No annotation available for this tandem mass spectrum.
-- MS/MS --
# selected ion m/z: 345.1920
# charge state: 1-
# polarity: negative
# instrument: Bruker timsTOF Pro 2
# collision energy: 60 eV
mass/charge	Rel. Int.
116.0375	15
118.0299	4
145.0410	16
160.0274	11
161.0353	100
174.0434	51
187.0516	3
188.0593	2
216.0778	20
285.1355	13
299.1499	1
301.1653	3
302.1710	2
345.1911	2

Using [M-H]-, the arithmetic 345.1920 + 1.0073 gives 346.1993 Da for M.
Taking C18H26N4O3 from the 29 candidates at 10 ppm (-3.5 ppm error, RDBE 8).
Explained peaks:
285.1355 C15H17N4O2-, loss of C3H8O
216.0778 C11H10N3O2-, loss of C7H15NO
145.0410 C8H5N2O-, loss of C10H20N2O2
Result: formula C18H26N4O3, SMILES CC1(C)CN(c2nc3ccccc3c(=O)n2CCO)CCN1CCO
